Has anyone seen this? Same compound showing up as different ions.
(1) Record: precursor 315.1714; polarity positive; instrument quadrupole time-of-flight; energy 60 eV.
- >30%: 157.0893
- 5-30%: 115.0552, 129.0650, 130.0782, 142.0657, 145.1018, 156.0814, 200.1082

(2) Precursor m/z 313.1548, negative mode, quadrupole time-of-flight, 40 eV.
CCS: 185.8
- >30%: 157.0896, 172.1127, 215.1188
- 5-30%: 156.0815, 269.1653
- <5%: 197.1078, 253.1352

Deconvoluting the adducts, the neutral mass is 314.1641 from 315.1714 as [M+H]+; 314.1621 from 313.1548 as [M-H]-.
Q: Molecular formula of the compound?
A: C18H22N2O3
Q: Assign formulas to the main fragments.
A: from the [M-H]- precursor, 269.1653 C17H21N2O-, 215.1188 C13H15N2O-, 172.1127 C12H14N-, 157.0896 C11H11N-, 156.0815 C11H10N-
Q: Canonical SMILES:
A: c1cc(C(C)(C)C)cc2[nH]c(C(=O)N3CCC(C(=O)O)C3)cc12
